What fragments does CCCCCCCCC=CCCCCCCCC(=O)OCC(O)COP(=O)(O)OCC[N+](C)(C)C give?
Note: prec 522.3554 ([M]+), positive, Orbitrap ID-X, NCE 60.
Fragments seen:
STRONG, over 30%: 86.0960 [C5H12N+], 104.1066 [C5H14NO+], 124.9995 [C2H6O4P+], 184.0733 [C5H15NO4P+]
MEDIUM, 5 to 30%: 60.0805 [C3H10N+], 71.0726 [C4H9N+]
WEAK, up to 5%: 55.0539 [C4H7+], 67.0538 [C5H7+], 69.0696 [C5H9+], 98.9838 [H4O4P+], 109.1008 [C8H13+], 114.0909
